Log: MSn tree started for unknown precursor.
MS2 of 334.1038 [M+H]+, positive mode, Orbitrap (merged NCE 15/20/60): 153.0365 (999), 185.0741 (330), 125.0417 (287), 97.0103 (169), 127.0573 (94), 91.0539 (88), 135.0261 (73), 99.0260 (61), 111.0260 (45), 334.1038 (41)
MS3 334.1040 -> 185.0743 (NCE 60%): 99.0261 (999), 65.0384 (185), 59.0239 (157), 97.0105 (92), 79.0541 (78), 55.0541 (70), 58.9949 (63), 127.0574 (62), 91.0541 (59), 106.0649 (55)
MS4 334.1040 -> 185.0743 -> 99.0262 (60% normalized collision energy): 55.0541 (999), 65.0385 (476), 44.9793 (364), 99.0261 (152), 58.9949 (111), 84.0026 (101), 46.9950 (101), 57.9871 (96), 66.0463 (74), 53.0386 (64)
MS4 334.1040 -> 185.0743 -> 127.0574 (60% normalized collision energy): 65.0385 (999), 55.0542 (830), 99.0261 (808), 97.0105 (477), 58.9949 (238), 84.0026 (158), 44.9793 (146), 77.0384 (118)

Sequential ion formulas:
C16H20N3OS2+ -(C8H7NS)-> C8H13N2OS+ -(C3H6N2O)-> C5H7S+
C16H20N3OS2+ -(C8H7NS)-> C8H13N2OS+ -(CH2N2O)-> C7H11S+
Question: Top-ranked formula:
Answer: C16H19N3OS2
Question: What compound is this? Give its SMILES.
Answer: CCc1c(C(=O)NNC(=S)NCc2ccccc2)csc1C
